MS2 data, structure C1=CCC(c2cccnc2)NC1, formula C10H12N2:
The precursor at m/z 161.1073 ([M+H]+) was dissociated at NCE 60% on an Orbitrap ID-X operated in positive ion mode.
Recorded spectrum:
dominant: m/z 80.0493; 91.0541; 92.0493; 107.0602; 115.0541; 117.0572; 142.0652; 143.0730; 144.0808
intermediate: m/z 65.0384; 93.0571; 116.0620; 117.0696; 118.0650; 128.0495; 129.0573
minor: m/z 56.0494
